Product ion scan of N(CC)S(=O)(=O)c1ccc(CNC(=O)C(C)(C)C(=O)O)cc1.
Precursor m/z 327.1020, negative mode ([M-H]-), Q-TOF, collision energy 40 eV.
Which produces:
Product m/z;abundance [%]
86.062;16
104.051;19
120.046;20
154.009;16
168.013;100
184.044;23
213.071;17
283.114;28
